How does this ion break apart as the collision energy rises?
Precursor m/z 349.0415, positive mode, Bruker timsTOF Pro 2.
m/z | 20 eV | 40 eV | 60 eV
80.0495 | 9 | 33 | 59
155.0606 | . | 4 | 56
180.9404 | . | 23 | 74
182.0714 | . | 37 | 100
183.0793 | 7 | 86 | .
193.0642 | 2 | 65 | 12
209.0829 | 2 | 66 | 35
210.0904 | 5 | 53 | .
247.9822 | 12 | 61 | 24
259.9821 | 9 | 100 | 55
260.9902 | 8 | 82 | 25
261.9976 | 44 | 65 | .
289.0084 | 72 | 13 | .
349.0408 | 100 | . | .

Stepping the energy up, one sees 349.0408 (C13H14BrN6O+) lose its lead to 182.0714 (C11H8N3+).
{"adduct": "[M+H]+", "formula": "C13H13BrN6O", "smiles": "COC1CN(c2ncc(Br)cc2C#N)CC1c1c[nH]nn1"}
